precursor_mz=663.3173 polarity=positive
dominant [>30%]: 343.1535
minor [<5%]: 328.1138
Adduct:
[2M+Na]+
Enter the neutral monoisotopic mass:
320.1637
What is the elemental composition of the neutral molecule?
C19H20N4O
Main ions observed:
343.1535 C19H20N4NaO+
Instrument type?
Bruker timsTOF Pro 2
Collision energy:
40 eV
Collision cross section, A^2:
260.9
